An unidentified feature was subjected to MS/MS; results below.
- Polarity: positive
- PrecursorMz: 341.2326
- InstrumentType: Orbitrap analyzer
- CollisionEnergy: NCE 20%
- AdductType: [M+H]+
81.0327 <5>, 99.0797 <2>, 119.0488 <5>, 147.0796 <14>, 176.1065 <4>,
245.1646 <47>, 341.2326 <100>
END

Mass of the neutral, [M+H]+ basis: 341.2326 - 1.0073 = 340.2253 Da
Exam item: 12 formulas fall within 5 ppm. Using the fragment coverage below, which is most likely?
C13H25FN10 +1.6 ppm, 94%
C10H26F2N10O -1.7 ppm, 94%
C20H28N4O -2.9 ppm, 100%
C13H33N4O4P +4.1 ppm, 82%
Discriminating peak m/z 119.0488: C20H28N4O explains as C8H7O+; C13H25FN10 has no candidate.
Formula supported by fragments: C20H28N4O, -2.9 ppm, RDBE 9.
Reading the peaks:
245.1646 C15H21N2O+, loss of C5H8N2
176.1065 C11H14NO+, loss of C9H15N3
119.0488 C8H7O+, loss of C12H22N4
Substructure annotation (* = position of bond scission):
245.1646 *CCN1CCCN(C(=O)c2ccccc2C)CC1
119.0488 *C(=O)c1ccccc1C
We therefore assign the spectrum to Cc1cc(C)n(CCN2CCCN(C(=O)c3ccccc3C)CC2)n1, a compound of formula C20H28N4O.
